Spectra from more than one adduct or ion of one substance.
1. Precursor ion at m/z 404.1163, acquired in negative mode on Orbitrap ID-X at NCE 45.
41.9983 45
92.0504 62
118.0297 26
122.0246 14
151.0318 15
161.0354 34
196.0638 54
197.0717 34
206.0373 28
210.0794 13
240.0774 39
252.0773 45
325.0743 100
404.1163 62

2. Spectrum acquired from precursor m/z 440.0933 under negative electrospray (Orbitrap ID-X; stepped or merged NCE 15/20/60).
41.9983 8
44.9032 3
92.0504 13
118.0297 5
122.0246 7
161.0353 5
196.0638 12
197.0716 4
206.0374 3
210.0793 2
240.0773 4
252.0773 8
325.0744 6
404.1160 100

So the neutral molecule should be 405.1236 from 404.1163 as [M-H]-; 405.1239 from 440.0933 as [M+Cl]-.
{"formula": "C23H20ClN3O2", "fragments": "from the [M-H]- precursor, 325.0743 C18H14ClN2O2-; 252.0773 C14H10N3O2-; 240.0774 C13H10N3O2-; 92.0504 C6H6N-; 41.9983 CNO-", "smiles": "O=C(NCC1(c2ccc(Cl)cc2)CC1)c1ccc(NC(=O)c2ccncc2)cc1"}
